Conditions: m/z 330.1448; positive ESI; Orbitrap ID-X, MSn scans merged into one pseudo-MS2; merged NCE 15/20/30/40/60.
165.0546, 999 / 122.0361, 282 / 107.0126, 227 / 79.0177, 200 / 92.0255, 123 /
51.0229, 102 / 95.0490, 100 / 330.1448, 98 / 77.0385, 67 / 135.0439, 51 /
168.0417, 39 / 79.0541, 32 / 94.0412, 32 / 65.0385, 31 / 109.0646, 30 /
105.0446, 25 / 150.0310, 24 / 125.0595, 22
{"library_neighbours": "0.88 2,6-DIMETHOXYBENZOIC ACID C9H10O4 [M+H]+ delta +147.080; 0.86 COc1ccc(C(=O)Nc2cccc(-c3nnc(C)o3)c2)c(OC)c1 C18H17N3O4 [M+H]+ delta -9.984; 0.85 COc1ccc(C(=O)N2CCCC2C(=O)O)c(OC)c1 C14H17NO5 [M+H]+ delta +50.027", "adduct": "[M+H]+", "formula": "C17H19N3O4", "precursor_ion": "C17H20N3O4+", "groups": "amide, methoxy, benzene ring, pyrrolidine, pyrimidine", "smiles": "COc1ccc(C(=O)N2CCC(Oc3ncccn3)C2)c(OC)c1"}
